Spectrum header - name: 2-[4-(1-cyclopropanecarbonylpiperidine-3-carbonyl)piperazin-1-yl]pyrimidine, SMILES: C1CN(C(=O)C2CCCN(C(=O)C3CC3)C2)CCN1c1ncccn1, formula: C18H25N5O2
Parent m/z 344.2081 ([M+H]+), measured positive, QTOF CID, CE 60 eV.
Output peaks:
69.0338 ... 8 <C4H5O+>
69.0698 ... 3 <C5H9+>
84.0811 ... 100 <C5H10N+>
95.0618 ... 2 <C5H7N2+>
112.0765 ... 43 <C6H10NO+>
122.0720 ... 39 <C6H8N3+>
148.0876 ... 9 <C8H10N3+>
165.1137 ... 9 <C8H13N4+>
Collision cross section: 183.9
